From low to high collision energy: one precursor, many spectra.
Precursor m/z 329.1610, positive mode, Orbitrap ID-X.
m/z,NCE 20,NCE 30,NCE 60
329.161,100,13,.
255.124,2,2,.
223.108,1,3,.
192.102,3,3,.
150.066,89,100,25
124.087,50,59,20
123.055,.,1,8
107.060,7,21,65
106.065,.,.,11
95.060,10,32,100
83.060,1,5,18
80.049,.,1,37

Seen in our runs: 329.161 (C17H21N4O3+) tops the low-energy scan, 95.060 (C5H7N2+) tops the high-energy scan.
Question: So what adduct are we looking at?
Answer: [M+H]+
Question: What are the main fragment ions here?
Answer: 150.066 C7H8N3O+; 124.087 C6H10N3+; 107.060 C6H7N2+; 106.065 C7H8N+; 95.060 C5H7N2+; 83.060 C4H7N2+; 80.049 C5H6N+
Question: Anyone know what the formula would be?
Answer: C17H20N4O3
Question: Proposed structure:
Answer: CCOC(=O)Cc1ccc(NC(=O)N2CCc3nc[nH]c3C2)cc1
Question: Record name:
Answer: ETHYL 2-[4-({1H,4H,5H,6H,7H-IMIDAZO[4,5-C]PYRIDINE-5-CARBONYL}AMINO)PHENYL]ACETATE
